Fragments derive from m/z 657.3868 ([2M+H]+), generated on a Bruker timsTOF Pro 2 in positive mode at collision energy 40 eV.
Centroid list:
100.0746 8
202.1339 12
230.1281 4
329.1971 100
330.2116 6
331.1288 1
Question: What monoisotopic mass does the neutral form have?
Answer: 328.1899
Question: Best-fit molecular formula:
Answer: C18H24N4O2
Question: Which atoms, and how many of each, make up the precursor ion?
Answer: C36H49N8O4+
Question: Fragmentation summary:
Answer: 329.1971 C18H25N4O2+; 230.1281 C13H16N3O+; 202.1339 C12H16N3+; 100.0746 C5H10NO+
Question: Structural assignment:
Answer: N(C(=O)C1CC(OC)CN1)c1cnn(-c2cc(C)ccc2C)c1C
Question: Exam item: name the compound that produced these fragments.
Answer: (2R,4R)-N-[1-(2,5-dimethylphenyl)-5-methyl-1H-pyrazol-4-yl]-4-methoxypyrrolidine-2-carboxamide
